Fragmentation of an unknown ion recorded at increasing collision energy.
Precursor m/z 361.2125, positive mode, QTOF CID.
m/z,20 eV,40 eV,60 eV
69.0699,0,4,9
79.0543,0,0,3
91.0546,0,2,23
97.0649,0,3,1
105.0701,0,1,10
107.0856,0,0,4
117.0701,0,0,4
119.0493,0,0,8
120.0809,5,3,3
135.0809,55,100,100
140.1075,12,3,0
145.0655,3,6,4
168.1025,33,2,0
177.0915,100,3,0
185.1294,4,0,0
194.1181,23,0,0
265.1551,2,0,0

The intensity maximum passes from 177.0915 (C11H13O2+) at low energy to 135.0809 (C9H11O+) at high energy.
adduct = [M+H]+
fragments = 194.1181 C11H16NO2+; 177.0915 C11H13O2+; 168.1025 C9H14NO2+; 140.1075 C8H14NO+; 135.0809 C9H11O+; 105.0701 C8H9+; 91.0546 C7H7+
formula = C20H28N2O4
smiles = COC(=O)CC(NC(=O)C(C)NC(=O)C1CCCC1)c1ccc(C)cc1
